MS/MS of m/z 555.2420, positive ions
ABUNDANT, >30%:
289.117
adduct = [2M+Na]+
formula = C13H18N2O4
fragments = 289.117 C13H18N2NaO4+
instrument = Bruker timsTOF Pro 2
collision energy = 40 eV
ccs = 238.5
